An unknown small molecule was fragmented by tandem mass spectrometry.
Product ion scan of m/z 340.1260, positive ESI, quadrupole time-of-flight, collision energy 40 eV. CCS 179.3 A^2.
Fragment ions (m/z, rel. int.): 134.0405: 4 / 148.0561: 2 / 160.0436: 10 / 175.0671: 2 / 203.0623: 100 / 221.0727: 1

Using [M+H]+, the arithmetic 340.1260 - 1.0073 gives 339.1187 Da for M.
Formula: C19H15F2N3O, +1.2 ppm, RDBE 13 (one of 63 candidates at 10 ppm).
Product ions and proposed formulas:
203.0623 C11H8FN2O+, loss of C8H8FN
160.0436 C9H5FN2+, loss of C10H11FNO
134.0405 C8H5FN+, loss of C11H11FN2O
Fragments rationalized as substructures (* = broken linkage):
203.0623 *C(=O)c1cc(C)n(-c2ccc(F)cc2)n1
160.0436 *c1cc(*)n(-c2ccc(F)cc2)n1
134.0405 *N1CCc2cc(F)ccc21
Best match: Cc1cc(C(=O)N2CCc3cc(F)ccc32)nn1-c1ccc(F)cc1 [C19H15F2N3O]
